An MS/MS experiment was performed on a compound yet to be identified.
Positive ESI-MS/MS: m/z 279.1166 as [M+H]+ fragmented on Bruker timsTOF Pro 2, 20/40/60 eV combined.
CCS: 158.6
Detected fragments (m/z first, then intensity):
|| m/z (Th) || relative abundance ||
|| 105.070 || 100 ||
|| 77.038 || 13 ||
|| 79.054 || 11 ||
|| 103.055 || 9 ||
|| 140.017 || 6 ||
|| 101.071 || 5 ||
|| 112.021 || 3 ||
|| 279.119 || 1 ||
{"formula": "C14H18N2O2S", "smiles": "C1C(=O)NCCN1C(=O)CSCc1cccc(C)c1"}
